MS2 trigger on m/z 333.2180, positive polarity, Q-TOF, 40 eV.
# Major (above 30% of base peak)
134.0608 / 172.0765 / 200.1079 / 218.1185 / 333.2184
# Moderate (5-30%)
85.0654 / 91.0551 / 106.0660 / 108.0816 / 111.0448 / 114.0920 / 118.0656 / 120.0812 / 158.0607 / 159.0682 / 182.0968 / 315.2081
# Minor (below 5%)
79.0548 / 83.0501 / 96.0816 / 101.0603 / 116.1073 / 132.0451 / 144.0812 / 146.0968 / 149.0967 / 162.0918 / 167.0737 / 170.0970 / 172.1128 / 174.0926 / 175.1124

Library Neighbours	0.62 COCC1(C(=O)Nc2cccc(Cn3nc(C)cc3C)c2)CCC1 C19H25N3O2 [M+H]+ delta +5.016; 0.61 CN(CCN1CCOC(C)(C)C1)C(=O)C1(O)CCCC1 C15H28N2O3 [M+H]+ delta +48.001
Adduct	[M+H]+
Neutral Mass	332.2100
Candidate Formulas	C19H28N2O3 (+2.2 ppm), C9H26F2N8O3 (+3.4 ppm), C14H29ClN6O (+4.8 ppm); 19 CHNOPSFCl formulas within 10 ppm
Formula	C19H28N2O3
Neutral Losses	H2O (water) to 315.2081
Rdbe	7
Smiles	O=C(Nc1cccc(CN2CCC(CO)CC2)c1)C1CCCOC1
Name	N-(3-{[4-(hydroxymethyl)piperidin-1-yl]methyl}phenyl)oxane-3-carboxamide
